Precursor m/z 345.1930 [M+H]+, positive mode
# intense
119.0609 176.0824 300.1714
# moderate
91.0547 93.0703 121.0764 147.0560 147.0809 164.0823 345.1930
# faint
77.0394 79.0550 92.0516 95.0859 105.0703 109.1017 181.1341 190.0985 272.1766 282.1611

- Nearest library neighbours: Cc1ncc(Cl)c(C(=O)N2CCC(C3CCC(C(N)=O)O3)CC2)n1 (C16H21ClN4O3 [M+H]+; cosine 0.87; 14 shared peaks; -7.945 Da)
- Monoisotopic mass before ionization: 344.1848
- Formula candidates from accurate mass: C11H30ClN6O2P (+0.2 ppm), C16H29N2O4P (-2.2 ppm), C17H32Cl2F2 (+2.4 ppm), C18H24N4O3 (+2.6 ppm); 42 CHNOPSFCl formulas within 10 ppm
- what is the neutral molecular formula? C18H24N4O3
- Which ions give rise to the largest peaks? 300.1714 C17H22N3O2+, 176.0824 C9H10N3O+, 119.0609 C7H7N2+, 93.0703 C7H9+, 91.0547 C7H7+
- Write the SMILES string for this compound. N1(C(=O)c2ccnc(C3CC3)n2)CCC(C2CCC(C(N)=O)O2)CC1
- Can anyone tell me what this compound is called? (2R,5S)-5-[1-(2-cyclopropylpyrimidine-4-carbonyl)piperidin-4-yl]oxolane-2-carboxamide
- MS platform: Bruker timsTOF Pro 2
- Energy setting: 40 eV
- CCS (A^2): 178.4
